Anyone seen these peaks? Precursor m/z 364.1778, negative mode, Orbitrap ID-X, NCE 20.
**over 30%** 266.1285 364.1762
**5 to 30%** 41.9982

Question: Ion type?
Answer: [M-H]-
Question: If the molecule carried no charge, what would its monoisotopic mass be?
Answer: 365.1852
Question: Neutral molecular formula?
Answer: C20H23N5O2
Question: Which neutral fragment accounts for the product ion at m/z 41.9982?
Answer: C19H22N4O
Question: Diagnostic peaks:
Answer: 41.9982 = cyanate
Question: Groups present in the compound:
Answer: amide; benzene ring; pyrazole
Question: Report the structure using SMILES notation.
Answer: CCc1noc(C2(NC(=O)c3cc(-c4ccccc4)n[nH]3)CCCCC2)n1
Question: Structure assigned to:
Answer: N-[1-(3-ETHYL-1,2,4-OXADIAZOL-5-YL)CYCLOHEXYL]-3-PHENYL-1H-PYRAZOLE-5-CARBOXAMIDE
